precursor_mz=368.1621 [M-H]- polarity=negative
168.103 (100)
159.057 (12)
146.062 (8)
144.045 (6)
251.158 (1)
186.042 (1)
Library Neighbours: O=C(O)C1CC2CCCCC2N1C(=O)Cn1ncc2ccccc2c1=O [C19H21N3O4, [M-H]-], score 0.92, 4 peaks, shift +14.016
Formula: C20H23N3O4
Smiles: Cc1nn(CC(=O)N2C(C(=O)O)CC3CCCCC32)c(=O)c2ccccc12
Instrument: Bruker timsTOF Pro 2
Collision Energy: 40 eV
Ccs: 197.8
